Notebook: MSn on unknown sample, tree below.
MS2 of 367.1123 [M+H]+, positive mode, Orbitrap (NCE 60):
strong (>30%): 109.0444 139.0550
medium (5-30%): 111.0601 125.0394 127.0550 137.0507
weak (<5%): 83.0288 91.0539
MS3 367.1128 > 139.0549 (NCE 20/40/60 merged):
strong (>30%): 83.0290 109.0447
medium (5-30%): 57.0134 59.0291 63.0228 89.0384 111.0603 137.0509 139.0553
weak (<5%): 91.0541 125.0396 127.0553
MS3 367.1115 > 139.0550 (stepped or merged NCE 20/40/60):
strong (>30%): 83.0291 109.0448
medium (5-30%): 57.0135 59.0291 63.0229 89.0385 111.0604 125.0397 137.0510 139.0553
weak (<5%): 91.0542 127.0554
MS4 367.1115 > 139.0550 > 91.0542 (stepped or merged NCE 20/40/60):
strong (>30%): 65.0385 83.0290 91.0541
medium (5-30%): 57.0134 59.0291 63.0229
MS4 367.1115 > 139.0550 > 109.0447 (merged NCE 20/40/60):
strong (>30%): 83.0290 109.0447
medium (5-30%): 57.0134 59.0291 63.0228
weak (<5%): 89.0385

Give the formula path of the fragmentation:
C17H20FN2O4S+ -(C9H12N2O3S)-> C8H8FO+ -(CHFO)-> C7H7+
C17H20FN2O4S+ -(C9H12N2O3S)-> C8H8FO+ -(CH2O)-> C7H6F+
formula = C17H19FN2O4S
smiles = C1CCN(S(=O)(=O)c2cccn(Cc3ccc(OC)c(F)c3)c2=O)C1
name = 1-[(3-FLUORO-4-METHOXYPHENYL)METHYL]-3-(PYRROLIDINE-1-SULFONYL)-1,2-DIHYDROPYRIDIN-2-ONE
